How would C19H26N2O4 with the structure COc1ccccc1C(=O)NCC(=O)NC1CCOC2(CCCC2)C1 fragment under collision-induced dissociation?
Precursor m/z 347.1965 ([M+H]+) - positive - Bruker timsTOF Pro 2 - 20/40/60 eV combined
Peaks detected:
small peaks (≤ 5 %):
164.071	139.112	92.026
mid-size peaks (5–30 %):
77.039	209.093	156.139
big peaks (> 30 %):
135.045	192.066
CCS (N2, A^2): 192.4
